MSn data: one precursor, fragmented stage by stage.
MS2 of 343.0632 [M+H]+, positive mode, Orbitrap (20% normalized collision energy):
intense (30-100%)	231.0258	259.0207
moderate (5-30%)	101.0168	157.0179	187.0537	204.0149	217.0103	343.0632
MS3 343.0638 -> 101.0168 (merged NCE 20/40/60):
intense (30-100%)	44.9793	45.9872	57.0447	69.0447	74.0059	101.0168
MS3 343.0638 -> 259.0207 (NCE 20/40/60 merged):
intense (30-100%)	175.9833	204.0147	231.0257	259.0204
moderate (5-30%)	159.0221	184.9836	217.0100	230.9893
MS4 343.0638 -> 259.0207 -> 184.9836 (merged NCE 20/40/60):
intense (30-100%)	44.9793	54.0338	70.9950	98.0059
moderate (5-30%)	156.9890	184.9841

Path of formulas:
C11H15N6O3S2+ -(C2H4N4)-> C9H11N2O3S2+ -(C3H6O2)-> C6H5N2OS2+
Composition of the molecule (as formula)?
C11H14N6O3S2
Report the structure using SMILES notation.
Cc1nc(NC(=O)CSc2nnnn2C)sc1C(=O)OCC
